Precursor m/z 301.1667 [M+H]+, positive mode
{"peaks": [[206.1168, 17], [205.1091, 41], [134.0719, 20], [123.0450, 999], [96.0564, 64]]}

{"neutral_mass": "300.1586", "formula": "C16H20N4O2", "smiles": "CCc1ccc(C(=O)N2CCC(Nc3cccnn3)CC2)o1", "name": "N-[1-(5-ethylfuran-2-carbonyl)piperidin-4-yl]pyridazin-3-amine", "instrument": "Bruker timsTOF Pro 2", "collision_energy": "40 eV", "ccs": "169.7"}
